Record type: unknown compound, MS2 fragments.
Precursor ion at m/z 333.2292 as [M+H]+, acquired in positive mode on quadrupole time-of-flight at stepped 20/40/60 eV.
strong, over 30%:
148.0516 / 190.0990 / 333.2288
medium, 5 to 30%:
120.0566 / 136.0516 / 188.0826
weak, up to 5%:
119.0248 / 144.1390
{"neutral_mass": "332.2212", "precursor_ion": "C18H29N4O2+", "fragments": "190.0990 C10H12N3O+; 188.0826 C10H10N3O+; 148.0516 C7H6N3O+; 136.0516 C6H6N3O+; 120.0566 C6H6N3+", "formula": "C18H28N4O2", "rdbe": "7", "groups": "urea; pyridine; morpholine; pyrrolidine", "smiles": "CC(C)(C)C1CN(C(=O)Nc2cccnc2N2CCCC2)CCO1", "name": "2-tert-butyl-N-[2-(pyrrolidin-1-yl)pyridin-3-yl]morpholine-4-carboxamide"}
